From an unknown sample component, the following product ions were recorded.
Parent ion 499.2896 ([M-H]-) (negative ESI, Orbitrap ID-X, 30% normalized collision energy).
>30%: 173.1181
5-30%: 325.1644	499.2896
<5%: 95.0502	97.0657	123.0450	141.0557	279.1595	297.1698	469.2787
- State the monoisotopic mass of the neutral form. 500.2985
- Molecular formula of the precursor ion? C26H43O9-
- Formula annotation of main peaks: 325.1644 C17H25O6-, 279.1595 C16H23O4-, 173.1181 C9H17O3-, 123.0450 C7H7O2-
- Determine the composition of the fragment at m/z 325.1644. C17H25O6-
- Neutral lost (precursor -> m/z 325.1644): C9H18O3
- What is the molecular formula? C26H44O9
- What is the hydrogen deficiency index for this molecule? 5
- Compound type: Fatty Acyls / Fatty acids and conjugates
- What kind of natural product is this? Polyketides / Linear polyketides / Open-chain polyketides
- functional_groups: carboxylic acid, ester, alcohol, epoxide, long alkyl chain
- Propose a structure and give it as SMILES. C(C)(=CC(=O)OCCCCCCCCC(=O)O)CC1OCC(CC2OC2C(C)C(C)O)C(O)C1O
- Identity: Mupirocin
